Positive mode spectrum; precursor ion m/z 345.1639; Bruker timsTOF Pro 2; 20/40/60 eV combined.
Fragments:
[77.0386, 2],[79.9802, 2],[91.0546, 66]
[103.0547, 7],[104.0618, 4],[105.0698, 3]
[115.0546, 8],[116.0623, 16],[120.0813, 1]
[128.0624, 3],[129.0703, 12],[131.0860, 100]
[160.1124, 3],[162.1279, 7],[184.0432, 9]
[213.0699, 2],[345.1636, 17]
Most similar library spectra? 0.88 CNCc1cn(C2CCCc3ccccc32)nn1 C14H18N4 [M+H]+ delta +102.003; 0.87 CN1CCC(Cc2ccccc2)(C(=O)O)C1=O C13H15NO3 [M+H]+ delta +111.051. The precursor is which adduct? [M+H]+. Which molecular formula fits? C19H24N2O2S. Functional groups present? tertiary amine, sulfonamide, benzene ring. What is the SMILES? CC(c1cccc(S(N)(=O)=O)c1)N(C)Cc1ccccc1C1CC1.
